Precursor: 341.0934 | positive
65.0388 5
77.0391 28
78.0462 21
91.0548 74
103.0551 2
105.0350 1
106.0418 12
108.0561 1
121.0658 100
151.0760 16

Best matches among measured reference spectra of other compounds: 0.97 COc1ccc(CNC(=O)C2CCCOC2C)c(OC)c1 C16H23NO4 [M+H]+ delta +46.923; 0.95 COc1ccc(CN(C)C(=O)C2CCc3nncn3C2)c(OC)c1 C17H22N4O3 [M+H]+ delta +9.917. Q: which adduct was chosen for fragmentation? [M+Na]+. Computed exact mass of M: 318.1038. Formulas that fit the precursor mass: C16H18N2O3S (+1.2 ppm), C8H23ClN6OS2 (-6.8 ppm), C13H20Cl2N4O (+8.7 ppm); 63 CHNOPSFCl formulas within 10 ppm. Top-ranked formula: C16H18N2O3S. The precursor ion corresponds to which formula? C16H18N2NaO3S+. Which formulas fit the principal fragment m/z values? 151.0760 C9H11O2+, 121.0658 C8H9O+, 91.0548 C7H7+, 78.0462 C6H6+, 77.0391 C6H5+. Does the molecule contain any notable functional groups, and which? amide; methoxy; benzene ring; thiazole. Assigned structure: COc1ccc(CN(C(=O)C2CC2)c2nccs2)c(OC)c1. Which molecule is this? N-[(2,4-dimethoxyphenyl)methyl]-N-(1,3-thiazol-2-yl)cyclopropanecarboxamide. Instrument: Bruker timsTOF Pro 2. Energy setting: 60 eV. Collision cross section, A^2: 180.3.
